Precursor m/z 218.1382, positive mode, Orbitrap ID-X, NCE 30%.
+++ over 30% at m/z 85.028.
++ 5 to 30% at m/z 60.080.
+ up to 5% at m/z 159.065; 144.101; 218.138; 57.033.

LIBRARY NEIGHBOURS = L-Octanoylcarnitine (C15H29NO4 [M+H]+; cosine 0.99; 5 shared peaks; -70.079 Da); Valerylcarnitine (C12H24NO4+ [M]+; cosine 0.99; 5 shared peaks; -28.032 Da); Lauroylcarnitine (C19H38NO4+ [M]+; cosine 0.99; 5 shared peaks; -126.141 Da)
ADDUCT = [M]+
FORMULA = C10H20NO4+
FRAGMENTS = 159.065 C7H11O4+, 85.028 C4H5O2+, 60.080 C3H10N+
DIAGNOSTIC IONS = 85.028 = acylcarnitine marker; 60.080 = protonated trimethylamine
CLASS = Lipids and lipid-like molecules > Fatty Acyls > Fatty acid esters
NP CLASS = Fatty acids / Fatty esters
SMILES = CCC(=O)OC(CC(=O)O)C[N+](C)(C)C
NAME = Propionyl-L-Carnitine
MAIN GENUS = Homo
